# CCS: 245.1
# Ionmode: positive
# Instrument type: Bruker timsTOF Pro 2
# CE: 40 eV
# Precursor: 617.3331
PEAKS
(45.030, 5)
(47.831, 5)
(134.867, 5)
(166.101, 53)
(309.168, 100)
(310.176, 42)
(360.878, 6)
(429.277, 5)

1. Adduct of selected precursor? [2M+H]+
2. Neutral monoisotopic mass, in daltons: 308.1637
3. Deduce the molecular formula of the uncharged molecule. C18H20N4O
4. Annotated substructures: amide, benzene ring, indole, imidazole
5. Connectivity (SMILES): Cc1cc2cc(CNC(=O)C3CCn4cncc4C3)ccc2[nH]1
6. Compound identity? N-[(2-methyl-1H-indol-5-yl)methyl]-5H,6H,7H,8H-imidazo[1,5-a]pyridine-7-carboxamide
